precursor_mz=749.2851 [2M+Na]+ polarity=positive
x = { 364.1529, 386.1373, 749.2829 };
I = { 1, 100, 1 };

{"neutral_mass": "363.1471", "formula": "C22H21NO4", "fragments": "386.1373 C22H21NNaO4+", "instrument": "Bruker timsTOF Pro 2", "collision_energy": "20 eV", "ccs": "274.0"}
